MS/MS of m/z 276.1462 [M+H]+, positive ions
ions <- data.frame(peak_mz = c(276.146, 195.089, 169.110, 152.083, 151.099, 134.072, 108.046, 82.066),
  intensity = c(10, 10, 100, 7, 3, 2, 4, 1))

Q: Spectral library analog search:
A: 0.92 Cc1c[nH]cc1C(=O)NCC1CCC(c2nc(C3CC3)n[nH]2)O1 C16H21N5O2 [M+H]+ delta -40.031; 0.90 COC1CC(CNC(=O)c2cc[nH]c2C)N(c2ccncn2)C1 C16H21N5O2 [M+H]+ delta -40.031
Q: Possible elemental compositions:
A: C13H17N5O2 (+2.5 ppm), C11H22N3O3P (-3.5 ppm), C12H22ClN3O2 (-4.1 ppm), C8H17F4N5O (+7.3 ppm), C10H21N5O2S (-9.7 ppm); 12 CHNOPSFCl formulas within 10 ppm
Q: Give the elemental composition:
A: C13H17N5O2
Q: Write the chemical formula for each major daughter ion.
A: 195.089 C8H11N4O2+, 169.110 C7H13N4O+, 152.083 C7H10N3O+, 108.046 C6H6NO+
Q: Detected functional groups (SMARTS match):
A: amide
Q: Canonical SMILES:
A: C1CC(CNC(=O)c2[nH]ccc2C)OC1c1ncn[nH]1
Q: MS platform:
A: Bruker timsTOF Pro 2
Q: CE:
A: 20 eV
Q: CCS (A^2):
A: 164.0
